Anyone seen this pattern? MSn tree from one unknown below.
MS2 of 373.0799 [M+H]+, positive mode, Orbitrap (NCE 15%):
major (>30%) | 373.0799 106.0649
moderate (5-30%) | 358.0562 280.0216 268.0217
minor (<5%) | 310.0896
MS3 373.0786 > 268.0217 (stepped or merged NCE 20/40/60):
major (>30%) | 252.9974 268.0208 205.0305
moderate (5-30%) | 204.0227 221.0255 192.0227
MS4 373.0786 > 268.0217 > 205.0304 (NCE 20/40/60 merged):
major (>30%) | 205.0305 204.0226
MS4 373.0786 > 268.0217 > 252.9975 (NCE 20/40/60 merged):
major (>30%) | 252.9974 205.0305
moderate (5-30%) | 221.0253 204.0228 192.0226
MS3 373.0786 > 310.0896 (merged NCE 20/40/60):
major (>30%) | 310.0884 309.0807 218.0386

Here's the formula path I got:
C17H17N4O2S2+ -(C7H7N)-> C10H10N3O2S2+ -(CH3OS)-> C9H7N3OS+
C17H17N4O2S2+ -(C7H7N)-> C10H10N3O2S2+ -(CH3)-> C9H7N3O2S2+
C17H17N4O2S2+ -(CH3OS)-> C16H14N4OS+
Q: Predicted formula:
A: C17H16N4O2S2
Q: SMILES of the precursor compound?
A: Cn1c2cc([S+](C)[O-])sc2c2cnn(Cc3cccc(N)c3)c(=O)c21
